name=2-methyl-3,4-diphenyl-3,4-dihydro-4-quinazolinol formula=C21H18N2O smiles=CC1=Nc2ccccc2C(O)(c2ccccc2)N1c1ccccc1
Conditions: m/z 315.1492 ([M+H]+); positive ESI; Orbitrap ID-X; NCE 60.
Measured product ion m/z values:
222.0912;0.444 C15H12NO+
204.0808;0.033 C15H10N+
181.0645;0.041 C13H9O+
153.0697;0.335 C12H9+
152.0618;0.153 C12H8+
144.0442;0.026 C9H6NO+
118.0649;1.000 C8H8N+
105.0446;0.146
95.0490;0.269
77.0385;0.066 C6H5+
53.0385;0.029
